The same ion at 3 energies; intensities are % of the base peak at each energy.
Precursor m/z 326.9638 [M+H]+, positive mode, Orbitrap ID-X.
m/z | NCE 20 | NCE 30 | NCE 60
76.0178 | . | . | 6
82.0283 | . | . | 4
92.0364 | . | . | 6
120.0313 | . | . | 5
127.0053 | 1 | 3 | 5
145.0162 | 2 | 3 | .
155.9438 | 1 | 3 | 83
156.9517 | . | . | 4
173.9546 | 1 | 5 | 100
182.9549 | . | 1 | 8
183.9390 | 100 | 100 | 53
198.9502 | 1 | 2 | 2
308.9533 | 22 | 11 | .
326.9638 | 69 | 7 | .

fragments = 308.9533 C11H7BrClN4+, 183.9390 C6H3BrNO+, 155.9438 C5H3BrN+
formula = C11H8BrClN4O
smiles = n1c(Cl)cccc1NNC(=O)c1cncc(Br)c1
